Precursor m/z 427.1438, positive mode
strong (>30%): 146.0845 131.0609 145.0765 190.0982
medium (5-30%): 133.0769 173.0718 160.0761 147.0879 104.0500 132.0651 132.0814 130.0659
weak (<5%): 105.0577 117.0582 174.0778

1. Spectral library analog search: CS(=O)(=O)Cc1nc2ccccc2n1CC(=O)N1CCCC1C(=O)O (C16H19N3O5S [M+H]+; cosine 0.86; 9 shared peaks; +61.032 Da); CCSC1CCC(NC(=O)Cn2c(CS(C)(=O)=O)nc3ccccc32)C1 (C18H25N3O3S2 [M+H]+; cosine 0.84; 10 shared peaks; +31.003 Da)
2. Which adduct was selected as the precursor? [M+H]+
3. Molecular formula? C21H22N4O4S
4. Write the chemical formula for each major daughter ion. 190.0982 C10H12N3O+, 173.0718 C10H9N2O+, 160.0761 C10H10NO+, 146.0845 C9H10N2+, 145.0765 C9H9N2+, 133.0769 C8H9N2+, 131.0609 C8H7N2+, 104.0500 C7H6N+
5. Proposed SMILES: CS(=O)(=O)Cc1nc2ccccc2n1CC(=O)NC1CC(=O)N(c2ccccc2)C1
6. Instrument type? Bruker timsTOF Pro 2
7. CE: 60 eV
8. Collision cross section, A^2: 195.9
